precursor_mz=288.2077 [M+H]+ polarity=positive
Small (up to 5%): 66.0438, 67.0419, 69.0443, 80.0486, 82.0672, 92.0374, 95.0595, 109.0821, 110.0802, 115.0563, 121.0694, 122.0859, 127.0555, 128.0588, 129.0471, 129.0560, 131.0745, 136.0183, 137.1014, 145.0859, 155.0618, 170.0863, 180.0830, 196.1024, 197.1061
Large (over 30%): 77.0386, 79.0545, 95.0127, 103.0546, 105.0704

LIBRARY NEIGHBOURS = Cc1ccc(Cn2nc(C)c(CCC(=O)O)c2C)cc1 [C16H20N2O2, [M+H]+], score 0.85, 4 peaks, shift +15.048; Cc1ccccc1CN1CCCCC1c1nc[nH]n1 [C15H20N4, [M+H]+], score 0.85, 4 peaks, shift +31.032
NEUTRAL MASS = 287.1998
CANDIDATE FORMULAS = C17H25N3O (+2.3 ppm), C7H23F2N9O (+3.7 ppm), C16H30ClNO (-4.1 ppm), C10H22FN9 (+7.7 ppm), C14H29N3OS (-9.4 ppm); 8 CHNOPSFCl formulas within 10 ppm
FORMULA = C17H25N3O
DIAGNOSTIC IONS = 77.0386 = phenyl
SMILES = COCc1cccc(CNCc2c[nH]nc2C(C)(C)C)c1
INSTRUMENT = Bruker timsTOF Pro 2
COLLISION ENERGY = 60 eV
CCS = 162.6
